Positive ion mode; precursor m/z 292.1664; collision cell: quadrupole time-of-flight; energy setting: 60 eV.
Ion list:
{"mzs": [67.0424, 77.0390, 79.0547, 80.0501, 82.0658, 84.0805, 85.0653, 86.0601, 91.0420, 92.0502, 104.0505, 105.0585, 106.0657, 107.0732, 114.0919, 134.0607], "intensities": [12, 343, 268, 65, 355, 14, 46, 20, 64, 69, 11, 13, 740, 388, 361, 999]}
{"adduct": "[M+H]+", "neutral_mass": "291.1583", "candidate_formulas": "C8H21N9OS (+0.5 ppm), C15H21N3O3 (+2.9 ppm), C9H22N7O2P (+6.4 ppm); 15 CHNOPSFCl formulas within 10 ppm", "formula": "C15H21N3O3", "smiles": "COCC1(C(N)=O)CCCN1C(=O)Cc1ccc(C)nc1"}
